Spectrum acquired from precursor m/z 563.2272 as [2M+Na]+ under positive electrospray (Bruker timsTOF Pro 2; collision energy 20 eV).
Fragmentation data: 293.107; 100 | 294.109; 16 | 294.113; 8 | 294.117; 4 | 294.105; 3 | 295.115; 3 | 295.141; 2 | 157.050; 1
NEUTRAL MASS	270.1180
FORMULA	C13H16F2N2O2
FRAGMENTS	293.107 C13H16F2N2NaO2+
